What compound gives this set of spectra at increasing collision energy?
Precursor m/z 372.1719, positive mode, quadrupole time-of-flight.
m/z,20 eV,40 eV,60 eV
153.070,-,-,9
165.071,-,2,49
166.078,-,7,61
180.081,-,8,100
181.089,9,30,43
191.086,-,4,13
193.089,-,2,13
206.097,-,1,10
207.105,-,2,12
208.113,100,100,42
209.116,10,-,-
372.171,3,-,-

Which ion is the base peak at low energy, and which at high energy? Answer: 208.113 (C15H14N+) and 180.081 (C13H10N+), respectively.
Which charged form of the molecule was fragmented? [M+H]+
Candidate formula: C23H21N3O2
In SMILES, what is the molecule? CC(Nc1ccc2c(c1)Cc1ccccc1-2)C(=O)Nc1ccc(C(N)=O)cc1
Which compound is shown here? 4-{2-[(9H-fluoren-2-yl)amino]propanamido}benzamide
